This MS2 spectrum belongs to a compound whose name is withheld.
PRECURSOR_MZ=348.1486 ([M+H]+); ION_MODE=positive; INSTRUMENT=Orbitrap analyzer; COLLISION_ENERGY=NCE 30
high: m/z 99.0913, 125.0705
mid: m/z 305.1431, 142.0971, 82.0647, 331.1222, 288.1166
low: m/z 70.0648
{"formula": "C16H21N5O2S", "smiles": "N#Cc1c(NC(=O)CN2CCC(NC(N)=O)C2)sc2c1CCCC2"}
